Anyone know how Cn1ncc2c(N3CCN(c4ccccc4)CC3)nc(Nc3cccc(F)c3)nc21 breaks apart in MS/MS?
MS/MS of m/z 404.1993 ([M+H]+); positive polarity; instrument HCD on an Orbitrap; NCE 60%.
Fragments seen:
44.0492 = 39 <C2H6N+>; 70.0646 = 9 <C4H8N+>; 103.0537 = 7 <C8H7+>
104.0489 = 12 <C7H6N+>; 118.0646 = 22 <C8H8N+>; 120.0803 = 53 <C8H10N+>
121.0504 = 7; 149.0819 = 5; 242.0832 = 39 <C12H9FN5+>
268.1000 = 5 <C14H11FN5+>; 285.1257 = 100 <C14H14FN6+>; 311.1411 = 15 <C16H16FN6+>
